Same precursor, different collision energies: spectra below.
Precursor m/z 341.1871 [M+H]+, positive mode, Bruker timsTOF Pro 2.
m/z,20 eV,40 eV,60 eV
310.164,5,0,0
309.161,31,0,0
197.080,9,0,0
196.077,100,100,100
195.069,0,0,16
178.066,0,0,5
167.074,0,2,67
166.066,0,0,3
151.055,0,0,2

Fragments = 309.161 C19H21N2O2+; 196.077 C13H10NO+; 195.069 C13H9NO+; 167.074 C12H9N+
Formula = C20H24N2O3
Smiles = COC1(CNC(=O)c2ccccc2Nc2ccccc2)CCOCC1
